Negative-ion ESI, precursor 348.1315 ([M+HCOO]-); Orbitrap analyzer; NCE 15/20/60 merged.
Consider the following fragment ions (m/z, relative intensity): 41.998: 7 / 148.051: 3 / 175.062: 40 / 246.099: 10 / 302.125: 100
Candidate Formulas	C14H17N5O3 (+0.5 ppm), C12H19F2N5S (+1.2 ppm), C11H18FN5O4 (-3.2 ppm), C9H18ClN9O (+3.3 ppm); 16 CHNOPSFCl formulas within 5 ppm
Formula	C14H17N5O3
Precursor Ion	C15H18N5O5-
Diagnostic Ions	41.998 = cyanate
Rdbe	9
Smiles	CCC(=O)NC(C)C(=O)Nc1cccc(-c2n[nH]c(=O)[nH]2)c1
